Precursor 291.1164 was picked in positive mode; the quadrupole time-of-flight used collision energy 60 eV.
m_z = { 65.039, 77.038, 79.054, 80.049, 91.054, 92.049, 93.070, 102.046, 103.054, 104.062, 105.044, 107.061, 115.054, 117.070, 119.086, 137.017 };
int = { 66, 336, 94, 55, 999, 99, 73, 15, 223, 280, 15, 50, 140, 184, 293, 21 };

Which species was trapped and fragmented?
[M+H]+
Precursor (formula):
C15H19N2O2S+
Which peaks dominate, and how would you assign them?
119.086 C9H11+; 117.070 C9H9+; 107.061 C6H7N2+; 104.062 C8H8+; 103.054 C8H7+; 92.049 C6H6N+; 80.049 C5H6N+; 77.038 C6H5+
Substructure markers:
77.038 = phenyl
Determine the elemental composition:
C15H18N2O2S
Elucidated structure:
Cc1ccc(S(=O)(=O)NCc2ccccn2)c(C)c1C
